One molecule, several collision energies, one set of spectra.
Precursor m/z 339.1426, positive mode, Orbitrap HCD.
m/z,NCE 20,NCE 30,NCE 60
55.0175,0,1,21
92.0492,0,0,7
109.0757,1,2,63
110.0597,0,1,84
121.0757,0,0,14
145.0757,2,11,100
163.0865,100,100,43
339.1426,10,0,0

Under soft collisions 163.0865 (C9H11N2O+) leads; under hard collisions 145.0757 (C9H9N2+) leads.
Which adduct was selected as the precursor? [M+H]+
Identify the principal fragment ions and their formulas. 163.0865 C9H11N2O+, 145.0757 C9H9N2+, 121.0757 C7H9N2+, 109.0757 C6H9N2+, 55.0175 C3H3O+
Based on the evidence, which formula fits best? C16H17F3N4O
Predicted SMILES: Cc1ccnc(NC(=O)CCn2nc(C(F)(F)F)cc2C2CC2)c1
